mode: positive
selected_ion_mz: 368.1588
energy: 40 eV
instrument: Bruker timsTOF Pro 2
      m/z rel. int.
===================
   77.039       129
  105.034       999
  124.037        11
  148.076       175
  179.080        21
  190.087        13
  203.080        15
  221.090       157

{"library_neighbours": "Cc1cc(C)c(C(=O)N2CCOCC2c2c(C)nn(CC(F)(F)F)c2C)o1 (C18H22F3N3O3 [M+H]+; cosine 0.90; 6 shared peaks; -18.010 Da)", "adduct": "[M+H]+", "neutral_mass": "367.1508", "candidate_formulas": "C12H26Cl2F3N5 (-0.6 ppm), C18H20F3N3O2 (+2.1 ppm), C17H28Cl2FNO2 (+9.3 ppm); 77 CHNOPSFCl formulas within 10 ppm", "formula": "C18H20F3N3O2", "precursor_ion": "C18H21F3N3O2+", "fragments": "221.090 C9H12F3N2O+, 148.076 C9H10NO+", "smiles": "Cc1nn(CC(F)(F)F)c(C)c1C1COCCN1C(=O)c1ccccc1"}
